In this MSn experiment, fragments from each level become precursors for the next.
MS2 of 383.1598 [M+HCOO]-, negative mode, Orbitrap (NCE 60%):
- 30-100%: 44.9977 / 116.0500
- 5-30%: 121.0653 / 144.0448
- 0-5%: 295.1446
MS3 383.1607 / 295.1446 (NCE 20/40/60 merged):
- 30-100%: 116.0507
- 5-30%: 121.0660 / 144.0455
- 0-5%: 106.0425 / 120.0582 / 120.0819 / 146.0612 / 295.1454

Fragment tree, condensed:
C21H23N2O5-, minus C3H4O3 gives C18H19N2O2-
1. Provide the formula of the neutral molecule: C20H22N2O3
2. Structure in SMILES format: C1(C(=O)NCc2cc(C)cc(OC)c2)Cc2ccccc2N1C(C)=O
